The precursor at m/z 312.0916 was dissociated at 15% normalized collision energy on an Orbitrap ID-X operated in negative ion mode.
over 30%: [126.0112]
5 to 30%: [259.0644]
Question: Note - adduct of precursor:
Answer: [M-H]-
Question: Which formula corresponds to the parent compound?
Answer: C17H16ClN3O
Question: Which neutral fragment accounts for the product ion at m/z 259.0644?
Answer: C3H3N
Question: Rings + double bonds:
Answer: 11
Question: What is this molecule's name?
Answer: 1-benzyl-3-(4-chlorophenyl)-1-(2-cyanoethyl)urea
Question: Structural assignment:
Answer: N#CCCN(Cc1ccccc1)C(=O)Nc1ccc(Cl)cc1
